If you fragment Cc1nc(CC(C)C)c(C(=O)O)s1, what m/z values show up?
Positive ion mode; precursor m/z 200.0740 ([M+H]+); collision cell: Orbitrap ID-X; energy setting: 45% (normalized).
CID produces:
strong (>30%): 113.029 157.019
medium (5-30%): 42.034 72.003 97.011 114.037 156.084 200.074
